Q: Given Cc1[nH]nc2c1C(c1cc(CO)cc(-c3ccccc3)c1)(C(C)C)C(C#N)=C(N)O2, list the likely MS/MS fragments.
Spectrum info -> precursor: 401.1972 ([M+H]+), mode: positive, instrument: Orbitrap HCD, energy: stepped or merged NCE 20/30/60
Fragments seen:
99.0551;24 <C4H7N2O+>
111.0550;100
125.0707;38
151.0866;16 <C8H11N2O+>
178.0779;18 <C14H10+>
179.0857;58 <C14H11+>
203.0857;17 <C16H11+>
204.0937;65 <C16H12+>
205.1015;22 <C16H13+>
219.1173;68 <C17H15+>
285.1394;14 <C20H17N2+>
317.1653;83 <C21H21N2O+>
318.1731;24 <C21H22N2O+>
340.1322;71 <C23H18NO2+>
383.1873;51 <C24H23N4O+>
401.1981;56 <C24H25N4O2+>
